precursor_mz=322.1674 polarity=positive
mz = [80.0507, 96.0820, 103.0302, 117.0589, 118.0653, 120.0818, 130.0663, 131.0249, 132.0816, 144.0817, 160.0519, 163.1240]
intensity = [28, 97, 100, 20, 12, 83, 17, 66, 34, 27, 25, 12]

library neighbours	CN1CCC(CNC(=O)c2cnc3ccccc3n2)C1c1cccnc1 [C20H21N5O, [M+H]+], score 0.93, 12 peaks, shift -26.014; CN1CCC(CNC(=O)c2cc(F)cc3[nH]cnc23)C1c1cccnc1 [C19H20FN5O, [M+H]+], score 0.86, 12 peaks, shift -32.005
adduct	[M+H]+
candidate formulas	C18H19N5O (+3.6 ppm), C10H20F5N5O (+4.1 ppm), C9H22F3N5O4 (-7.1 ppm); 24 CHNOPSFCl formulas within 10 ppm
formula	C18H19N5O
smiles	CN1CCC(CNC(=O)c2ccc(C#N)cn2)C1c1cccnc1
name	5-cyano-N-{[(2R,3S)-1-methyl-2-(pyridin-3-yl)pyrrolidin-3-yl]methyl}pyridine-2-carboxamide
instrument	Bruker timsTOF Pro 2
collision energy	40 eV
ccs	183.6
